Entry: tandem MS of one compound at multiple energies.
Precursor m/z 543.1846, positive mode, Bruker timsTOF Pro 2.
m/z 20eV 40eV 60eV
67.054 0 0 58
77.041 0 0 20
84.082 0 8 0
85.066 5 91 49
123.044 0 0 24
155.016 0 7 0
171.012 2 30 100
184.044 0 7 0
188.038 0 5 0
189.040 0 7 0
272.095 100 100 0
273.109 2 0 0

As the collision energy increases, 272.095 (C12H18NO4S+) gives way to 171.012 (C7H7O3S+) as the dominant ion.
Adduct	[2M+H]+
Formula	C12H17NO4S
Smiles	C1OCCCC1NS(=O)(=O)c1ccccc1OC
